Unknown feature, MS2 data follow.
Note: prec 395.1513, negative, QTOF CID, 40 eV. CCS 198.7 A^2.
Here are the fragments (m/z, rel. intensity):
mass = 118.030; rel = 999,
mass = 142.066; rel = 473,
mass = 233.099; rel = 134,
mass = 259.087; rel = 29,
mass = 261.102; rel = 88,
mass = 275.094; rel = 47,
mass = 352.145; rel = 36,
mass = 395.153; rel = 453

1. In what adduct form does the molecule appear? [M-H]-
2. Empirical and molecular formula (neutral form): C24H20N4O2
3. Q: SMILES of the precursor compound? Cc1ccc(C2c3c(-c4ccccc4O)n[nH]c3C(=O)N2Cc2cccnc2)cc1
4. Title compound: 3-(2-hydroxyphenyl)-4-(4-methylphenyl)-5-[(pyridin-3-yl)methyl]-1H,4H,5H,6H-pyrrolo[3,4-c]pyrazol-6-one
